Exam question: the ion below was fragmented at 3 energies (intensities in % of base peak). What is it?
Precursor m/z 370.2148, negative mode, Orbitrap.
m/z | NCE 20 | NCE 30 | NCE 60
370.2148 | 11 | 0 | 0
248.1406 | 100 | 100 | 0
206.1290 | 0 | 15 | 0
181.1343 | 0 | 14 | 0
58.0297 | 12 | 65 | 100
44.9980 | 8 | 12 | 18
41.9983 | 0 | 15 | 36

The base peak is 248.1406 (C13H18N3O2-) when the collision energy is low and 58.0297 (C2H4NO-) when it is high.
adduct: [M-H]-
fragments: 248.1406 C13H18N3O2-; 206.1290 C11H16N3O-; 181.1343 C10H17N2O-; 58.0297 C2H4NO-; 41.9983 CNO-
formula: C21H29N3O3
smiles: CC(=O)NCC12CC(C(=O)NCCc3ccccc3)(C1)C1(CCNCC1)O2
